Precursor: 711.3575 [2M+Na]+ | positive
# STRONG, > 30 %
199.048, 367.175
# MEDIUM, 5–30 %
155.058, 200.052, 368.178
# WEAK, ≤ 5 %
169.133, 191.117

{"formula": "C18H24N4O3", "fragments": "367.175 C18H24N4NaO3+; 199.048 C9H8N2NaO2+; 155.058 C8H8N2Na+", "smiles": "CCNC(=O)NC1CCC(OC(=O)c2cn3ccc(C)cc3n2)CC1", "instrument": "Bruker timsTOF Pro 2", "collision_energy": "20/40/60 eV combined", "ccs": "273.1"}
